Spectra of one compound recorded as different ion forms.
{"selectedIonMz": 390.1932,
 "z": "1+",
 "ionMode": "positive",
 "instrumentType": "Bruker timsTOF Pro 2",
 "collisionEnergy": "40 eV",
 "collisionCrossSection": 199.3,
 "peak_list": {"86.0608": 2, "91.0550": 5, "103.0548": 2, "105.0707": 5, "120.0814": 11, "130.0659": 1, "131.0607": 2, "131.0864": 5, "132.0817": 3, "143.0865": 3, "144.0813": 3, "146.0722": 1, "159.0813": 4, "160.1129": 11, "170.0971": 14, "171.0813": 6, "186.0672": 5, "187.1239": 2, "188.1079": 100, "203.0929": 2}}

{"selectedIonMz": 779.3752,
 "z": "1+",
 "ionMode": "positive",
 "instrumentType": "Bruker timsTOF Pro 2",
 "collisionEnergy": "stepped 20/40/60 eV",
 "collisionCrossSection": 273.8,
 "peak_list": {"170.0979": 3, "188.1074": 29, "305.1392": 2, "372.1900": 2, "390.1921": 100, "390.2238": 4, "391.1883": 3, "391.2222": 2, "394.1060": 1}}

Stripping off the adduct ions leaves 389.1859 from 390.1932 as [M+H]+, 389.1840 from 779.3752 as [2M+H]+.
Best-fit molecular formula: C22H23N5O2. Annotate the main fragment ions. from the [M+H]+ precursor, 188.1079 C12H14NO+; 171.0813 C12H11O+; 170.0971 C12H12N+; 160.1129 C11H14N+; 120.0814 C8H10N+. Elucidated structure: O=C(Cn1cnc(-c2ccccc2)n1)NC(CN1CCCC1=O)c1ccccc1. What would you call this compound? N-[2-(2-oxopyrrolidin-1-yl)-1-phenylethyl]-2-(3-phenyl-1H-1,2,4-triazol-1-yl)acetamide.
